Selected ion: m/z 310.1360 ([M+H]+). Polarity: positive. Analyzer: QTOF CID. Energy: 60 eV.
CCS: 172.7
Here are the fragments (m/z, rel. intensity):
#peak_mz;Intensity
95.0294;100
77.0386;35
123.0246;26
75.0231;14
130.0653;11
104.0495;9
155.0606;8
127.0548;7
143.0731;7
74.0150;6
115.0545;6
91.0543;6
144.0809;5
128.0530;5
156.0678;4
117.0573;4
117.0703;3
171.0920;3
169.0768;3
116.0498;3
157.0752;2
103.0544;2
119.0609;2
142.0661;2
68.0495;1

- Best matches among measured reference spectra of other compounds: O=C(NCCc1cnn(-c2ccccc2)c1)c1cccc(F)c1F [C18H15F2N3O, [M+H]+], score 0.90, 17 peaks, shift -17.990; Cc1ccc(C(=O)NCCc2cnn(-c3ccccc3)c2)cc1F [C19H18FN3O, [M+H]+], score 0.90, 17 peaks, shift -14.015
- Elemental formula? C18H16FN3O
- For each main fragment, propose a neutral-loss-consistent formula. 123.0246 C7H4FO+; 95.0294 C6H4F+; 77.0386 C6H5+
- Name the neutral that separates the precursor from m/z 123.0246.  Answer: C11H13N3
- Peaks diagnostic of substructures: 77.0386 = phenyl
- How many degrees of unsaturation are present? 12
- Identify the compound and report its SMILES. C(=O)(NCCc1cnn(-c2ccccc2)c1)c1cccc(F)c1
